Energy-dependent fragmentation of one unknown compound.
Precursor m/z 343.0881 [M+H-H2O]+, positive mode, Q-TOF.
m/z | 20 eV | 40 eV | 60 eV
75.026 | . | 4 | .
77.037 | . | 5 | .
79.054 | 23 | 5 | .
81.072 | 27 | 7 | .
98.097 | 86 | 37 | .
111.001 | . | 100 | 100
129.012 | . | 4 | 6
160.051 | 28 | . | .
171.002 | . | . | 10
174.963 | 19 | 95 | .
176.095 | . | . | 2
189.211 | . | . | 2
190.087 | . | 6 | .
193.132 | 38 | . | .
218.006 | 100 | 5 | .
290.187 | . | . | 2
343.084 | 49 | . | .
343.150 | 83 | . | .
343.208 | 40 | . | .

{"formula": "C15H21ClN2O4S", "smiles": "CC(NS(=O)(=O)c1ccc(Cl)cc1)C(=O)NC(C)C1(CO)CC1"}
